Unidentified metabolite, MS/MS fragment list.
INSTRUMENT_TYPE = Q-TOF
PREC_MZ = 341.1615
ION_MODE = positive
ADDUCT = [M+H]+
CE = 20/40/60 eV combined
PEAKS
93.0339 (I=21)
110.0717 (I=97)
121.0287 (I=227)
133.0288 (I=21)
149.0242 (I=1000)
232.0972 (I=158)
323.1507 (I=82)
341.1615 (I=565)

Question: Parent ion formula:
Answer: C18H21N4O3+
Question: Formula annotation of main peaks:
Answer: 323.1507 C18H19N4O2+, 232.0972 C13H14NO3+, 149.0242 C8H5O3+, 121.0287 C7H5O2+, 110.0717 C5H8N3+
Question: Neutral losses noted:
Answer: H2O (water) to 323.1507
Question: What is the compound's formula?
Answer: C18H20N4O3
Question: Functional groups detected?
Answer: carboxylic acid, amide, aniline nitrogen, benzene ring, piperidine
Question: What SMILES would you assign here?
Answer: CN(c1cccnn1)C1CCN(C(=O)c2cccc(C(=O)O)c2)CC1
